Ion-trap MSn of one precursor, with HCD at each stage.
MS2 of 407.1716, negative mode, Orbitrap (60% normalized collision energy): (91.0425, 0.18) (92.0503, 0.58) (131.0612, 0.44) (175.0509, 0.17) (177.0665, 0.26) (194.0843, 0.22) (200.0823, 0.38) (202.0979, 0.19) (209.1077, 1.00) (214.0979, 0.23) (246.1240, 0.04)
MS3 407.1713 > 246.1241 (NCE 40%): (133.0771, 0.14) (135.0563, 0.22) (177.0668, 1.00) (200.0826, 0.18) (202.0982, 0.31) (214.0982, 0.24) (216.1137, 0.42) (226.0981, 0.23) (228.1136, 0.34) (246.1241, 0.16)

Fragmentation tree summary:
C22H23N4O4- -(C9H7NO2)-> C13H16N3O2-
Identify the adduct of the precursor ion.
[M-H]-
Elemental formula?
C22H24N4O4
Structural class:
Pyridopyrimidines
What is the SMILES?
Cc1cc(C(C)Nc2ccccc2C(=O)O)c2nc(N3CCOCC3)cc(=O)n2c1
